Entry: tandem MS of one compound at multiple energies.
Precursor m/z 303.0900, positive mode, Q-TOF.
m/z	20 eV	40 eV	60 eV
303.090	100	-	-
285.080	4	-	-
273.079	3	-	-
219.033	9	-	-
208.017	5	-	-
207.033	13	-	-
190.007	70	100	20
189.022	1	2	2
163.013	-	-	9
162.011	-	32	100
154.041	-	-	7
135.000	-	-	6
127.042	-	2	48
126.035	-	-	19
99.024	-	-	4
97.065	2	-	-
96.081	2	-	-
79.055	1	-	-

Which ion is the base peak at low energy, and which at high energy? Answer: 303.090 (C16H16ClN2O2+) and 162.011 (C9H5ClN+), respectively.
Note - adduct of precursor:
[M+H]+
Formula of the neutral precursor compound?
C16H15ClN2O2
Proposed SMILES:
O=C(c1cc(Cl)cc2cccnc12)N1CC2C(CO)C2C1
